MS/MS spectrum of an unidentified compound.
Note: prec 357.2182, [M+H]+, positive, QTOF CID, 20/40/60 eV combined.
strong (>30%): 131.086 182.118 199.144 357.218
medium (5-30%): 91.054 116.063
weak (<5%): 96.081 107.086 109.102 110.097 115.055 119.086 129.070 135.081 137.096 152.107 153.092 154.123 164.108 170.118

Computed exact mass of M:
356.2100
Which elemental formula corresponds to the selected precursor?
C21H29N2O3+
Fragment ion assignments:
199.144 C10H19N2O2+; 182.118 C10H16NO2+; 131.086 C10H11+
m/z 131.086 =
C10H11+
Loss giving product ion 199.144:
C11H10O
Any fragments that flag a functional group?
91.054 = benzyl/tropylium
Write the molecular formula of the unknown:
C21H28N2O3
How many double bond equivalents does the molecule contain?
9
Which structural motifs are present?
amide, benzene ring, piperidine
Structure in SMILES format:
NC(=O)C1CCOC1C1CCN(C(=O)Cc2ccc3c(c2)CCC3)CC1
